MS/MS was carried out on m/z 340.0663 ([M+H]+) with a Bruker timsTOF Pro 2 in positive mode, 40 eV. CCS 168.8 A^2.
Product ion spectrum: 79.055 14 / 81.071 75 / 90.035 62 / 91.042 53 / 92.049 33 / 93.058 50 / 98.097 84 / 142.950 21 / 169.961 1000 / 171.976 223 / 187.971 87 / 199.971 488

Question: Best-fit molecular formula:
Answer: C14H18BrN3O2
Question: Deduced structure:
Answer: COc1ncc(Br)cc1CNC(=O)NCC1=CCCC1
